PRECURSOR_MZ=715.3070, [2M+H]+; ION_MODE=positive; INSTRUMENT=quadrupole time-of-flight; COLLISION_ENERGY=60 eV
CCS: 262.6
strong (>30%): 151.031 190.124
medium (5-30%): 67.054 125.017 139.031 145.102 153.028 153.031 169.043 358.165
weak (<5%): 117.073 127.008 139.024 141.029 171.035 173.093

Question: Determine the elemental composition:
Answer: C21H24ClNO2
Question: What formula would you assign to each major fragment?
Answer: 190.124 C12H16NO+, 169.043 C9H10ClO+, 151.031 C9H8Cl+
Question: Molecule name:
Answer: N-[1-(4-chlorophenyl)-3-hydroxypropyl]pentacyclo[5.4.0.0^{2,6}.0^{3,10}.0^{5,9}]undecane-8-carboxamide
Question: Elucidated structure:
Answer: C1C2C3CC4C2C(C(=O)NC(CCO)c2ccc(Cl)cc2)C2C1C3C42
